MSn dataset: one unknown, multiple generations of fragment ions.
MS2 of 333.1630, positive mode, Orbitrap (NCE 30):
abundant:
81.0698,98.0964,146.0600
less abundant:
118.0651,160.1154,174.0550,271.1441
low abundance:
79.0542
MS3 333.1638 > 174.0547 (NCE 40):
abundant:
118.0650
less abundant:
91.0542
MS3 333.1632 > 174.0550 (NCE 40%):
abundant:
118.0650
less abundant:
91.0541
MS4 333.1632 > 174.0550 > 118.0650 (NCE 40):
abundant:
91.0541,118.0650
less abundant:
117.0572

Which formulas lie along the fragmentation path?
C18H25N2O2S+ -(C8H17NS)-> C10H8NO2+ -(C2O2)-> C8H8N+
- How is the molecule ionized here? [M+H]+
- Formula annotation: C18H24N2O2S
- Report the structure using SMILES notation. C1C(=O)N(CC(=O)N2CCCCC(SCC)C2)c2ccccc21
